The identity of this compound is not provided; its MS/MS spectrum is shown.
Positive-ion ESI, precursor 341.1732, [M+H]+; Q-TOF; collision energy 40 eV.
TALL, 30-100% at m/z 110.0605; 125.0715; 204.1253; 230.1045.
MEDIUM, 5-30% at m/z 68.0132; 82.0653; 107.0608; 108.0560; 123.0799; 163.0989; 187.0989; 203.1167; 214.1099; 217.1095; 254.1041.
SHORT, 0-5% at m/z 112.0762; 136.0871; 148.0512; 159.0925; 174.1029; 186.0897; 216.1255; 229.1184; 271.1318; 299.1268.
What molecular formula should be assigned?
C17H20N6O2
Structural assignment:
Cc1cc(C)nc(-n2nc(C)cc2NC(=O)c2cc(C(C)C)no2)n1
